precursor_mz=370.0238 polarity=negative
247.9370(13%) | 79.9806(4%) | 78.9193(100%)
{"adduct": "[M-H]-", "formula": "C14H18BrN3O2S", "fragments": "247.9370 C7H7BrNO2S-, 79.9806 H2NO2S-, 78.9193 Br-", "diagnostic_ions": "78.9193 = bromide", "smiles": "Cc1cc(Br)ccc1S(=O)(=O)NC(C)c1cn(C)nc1C", "instrument": "Bruker timsTOF Pro 2", "collision_energy": "60 eV", "ccs": "173.7"}
